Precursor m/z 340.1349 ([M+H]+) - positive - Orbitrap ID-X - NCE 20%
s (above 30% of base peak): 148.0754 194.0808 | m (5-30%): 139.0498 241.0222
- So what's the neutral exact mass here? 339.1282
- Candidate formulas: C17H19F2NO4 (-1.7 ppm), C18H20F3NS (+2.3 ppm), C15H22ClN5S (-2.4 ppm); 30 CHNOPSFCl formulas within 5 ppm
- What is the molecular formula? C17H19F2NO4
- SMILES: C1(F)(F)CCC(C(=O)N2CCOc3ccccc3C2C(=O)O)CC1
